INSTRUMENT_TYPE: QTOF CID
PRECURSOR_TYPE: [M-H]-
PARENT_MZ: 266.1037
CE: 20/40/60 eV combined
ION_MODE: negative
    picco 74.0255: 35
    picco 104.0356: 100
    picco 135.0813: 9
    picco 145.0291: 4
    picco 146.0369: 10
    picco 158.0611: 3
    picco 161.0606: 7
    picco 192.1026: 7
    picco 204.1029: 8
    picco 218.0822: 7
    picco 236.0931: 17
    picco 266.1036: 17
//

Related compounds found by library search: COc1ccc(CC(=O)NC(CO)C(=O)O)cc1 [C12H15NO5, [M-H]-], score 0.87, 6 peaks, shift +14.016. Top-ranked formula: C13H17NO5. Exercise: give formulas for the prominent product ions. 236.0931 C12H14NO4-; 104.0356 C3H6NO3-; 74.0255 C2H4NO2-. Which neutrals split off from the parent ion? CH2O (formaldehyde) to 236.0931. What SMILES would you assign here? COc1cc(CC(=O)NC(CO)C(=O)O)ccc1C.
